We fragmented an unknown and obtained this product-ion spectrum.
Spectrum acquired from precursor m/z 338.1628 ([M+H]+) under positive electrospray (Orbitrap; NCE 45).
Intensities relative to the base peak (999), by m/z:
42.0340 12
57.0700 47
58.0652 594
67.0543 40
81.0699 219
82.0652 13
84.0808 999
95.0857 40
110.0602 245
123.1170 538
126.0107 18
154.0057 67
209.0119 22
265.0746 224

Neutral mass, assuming [M+H]+: 338.1628 - 1.0073 = 337.1555 Da.
Considering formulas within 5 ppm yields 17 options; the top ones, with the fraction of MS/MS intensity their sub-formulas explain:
C16H24N3O3P 0.0 ppm, 100%
C17H24ClN3O2 -0.5 ppm, 100%
C14H27NO6S -1.1 ppm, 97%
C15H20FN5O3 +1.5 ppm, 100%
C17H24ClN3O2 or C16H24N3O3P? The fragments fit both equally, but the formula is C17H24ClN3O2 (-0.5 ppm, RDBE 7).
Fragments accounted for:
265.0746 C13H14ClN2O2+, loss of C4H11N
154.0057 C7H5ClNO+, loss of C10H20N2O
123.1170 C9H15+, loss of C8H10ClN3O2
110.0602 C6H8NO+, loss of C11H17ClN2O
84.0808 C5H10N+, loss of C12H15ClN2O2; tetrahydropyridinium (piperidine type)
81.0699 C6H9+, loss of C11H16ClN3O2
58.0652 C3H8N+, loss of C14H17ClN2O2
Structure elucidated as CC1(C)CC(NC(=O)C(=O)Nc2ccc(Cl)cc2)CC(C)(C)N1; its formula is C17H24ClN3O2.
